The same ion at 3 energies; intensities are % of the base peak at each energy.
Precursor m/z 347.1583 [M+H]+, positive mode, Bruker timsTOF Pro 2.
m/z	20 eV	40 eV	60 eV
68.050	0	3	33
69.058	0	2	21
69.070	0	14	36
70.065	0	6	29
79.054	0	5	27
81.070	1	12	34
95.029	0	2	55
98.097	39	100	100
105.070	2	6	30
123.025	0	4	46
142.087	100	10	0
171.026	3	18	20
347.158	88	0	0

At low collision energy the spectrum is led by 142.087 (C7H12NO2+); at high energy, 98.097 (C6H12N+) takes over.
1. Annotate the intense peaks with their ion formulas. 142.087 C7H12NO2+, 123.025 C7H4FO+, 105.070 C8H9+, 98.097 C6H12N+, 81.070 C6H9+, 79.054 C6H7+, 70.065 C4H8N+, 69.070 C5H9+
2. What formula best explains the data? C16H21F3N2O3
3. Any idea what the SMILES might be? CC(O)C1CCN(C(=O)NCCOc2cccc(C(F)(F)F)c2)C1
